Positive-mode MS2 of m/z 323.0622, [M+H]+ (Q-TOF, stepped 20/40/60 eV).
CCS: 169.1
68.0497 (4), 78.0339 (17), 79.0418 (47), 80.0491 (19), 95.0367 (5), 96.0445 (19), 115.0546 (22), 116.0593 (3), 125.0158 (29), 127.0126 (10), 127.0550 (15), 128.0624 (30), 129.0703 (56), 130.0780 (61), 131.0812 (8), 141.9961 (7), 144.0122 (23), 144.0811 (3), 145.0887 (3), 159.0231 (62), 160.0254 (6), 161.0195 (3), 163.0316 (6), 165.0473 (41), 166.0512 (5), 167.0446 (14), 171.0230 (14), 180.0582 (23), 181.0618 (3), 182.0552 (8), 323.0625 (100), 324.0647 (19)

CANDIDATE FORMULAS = C15H15ClN2O2S (+2.0 ppm), C10H16Cl2N6S (+4.7 ppm), C9H20Cl2N2O4S (+8.8 ppm); 99 CHNOPSFCl formulas within 10 ppm
FORMULA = C15H15ClN2O2S
SMILES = O=S(=O)(NC(c1ccc(Cl)cc1)C1CC1)c1cccnc1
